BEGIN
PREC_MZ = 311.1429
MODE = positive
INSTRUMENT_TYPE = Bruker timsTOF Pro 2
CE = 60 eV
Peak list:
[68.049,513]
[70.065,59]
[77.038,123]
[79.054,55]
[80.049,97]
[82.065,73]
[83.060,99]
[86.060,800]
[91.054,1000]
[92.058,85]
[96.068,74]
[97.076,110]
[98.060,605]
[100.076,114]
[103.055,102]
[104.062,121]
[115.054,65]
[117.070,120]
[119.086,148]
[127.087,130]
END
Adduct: [M+H]+
Provide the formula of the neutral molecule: C15H22N2O3S
Molecule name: rac-(4aR,7aS)-4-[3-(propan-2-yl)benzenesulfonyl]-octahydropyrrolo[3,4-b][1,4]oxazine
Structure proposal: CC(C)c1cccc(S(=O)(=O)N2CCOC3CNCC32)c1
